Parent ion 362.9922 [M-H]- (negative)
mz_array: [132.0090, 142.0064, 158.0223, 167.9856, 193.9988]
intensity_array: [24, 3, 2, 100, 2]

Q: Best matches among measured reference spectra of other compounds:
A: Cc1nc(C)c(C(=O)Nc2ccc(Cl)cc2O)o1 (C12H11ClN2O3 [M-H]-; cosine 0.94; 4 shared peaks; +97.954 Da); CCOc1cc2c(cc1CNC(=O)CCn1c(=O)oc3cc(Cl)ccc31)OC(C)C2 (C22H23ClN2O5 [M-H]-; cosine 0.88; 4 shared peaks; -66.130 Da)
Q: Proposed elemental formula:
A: C14H9Cl2F3N2O2
Q: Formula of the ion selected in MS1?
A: C14H8Cl2F3N2O2-
Q: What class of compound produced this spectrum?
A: Benzene and substituted derivatives / N-phenylureas
Q: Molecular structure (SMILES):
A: O=C(Nc1cc(Cl)ccc1O)Nc1cc(C(F)(F)F)ccc1Cl
Q: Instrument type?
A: Orbitrap ID-X
Q: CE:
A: stepped or merged NCE 15/20/60
